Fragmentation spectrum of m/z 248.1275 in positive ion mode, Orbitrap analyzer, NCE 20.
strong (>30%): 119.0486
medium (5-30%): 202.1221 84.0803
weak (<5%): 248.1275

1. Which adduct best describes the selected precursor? [M+H]+
2. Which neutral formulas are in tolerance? C9H18ClN5O (+1.0 ppm), C14H17NO3 (-2.5 ppm), C7H14FN7O2 (+3.7 ppm); 6 CHNOPSFCl formulas within 5 ppm
3. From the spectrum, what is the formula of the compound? C14H17NO3
4. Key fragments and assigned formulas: 202.1221 C13H16NO+, 119.0486 C8H7O+, 84.0803 C5H10N+
5. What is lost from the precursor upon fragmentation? CH2O2 (formic acid (or H2O + CO)) to 202.1221
6. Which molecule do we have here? 1-(3-METHYLBENZOYL)PIPERIDINE-2-CARBOXYLIC ACID
7. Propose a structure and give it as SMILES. Cc1cccc(C(=O)N2CCCCC2C(=O)O)c1
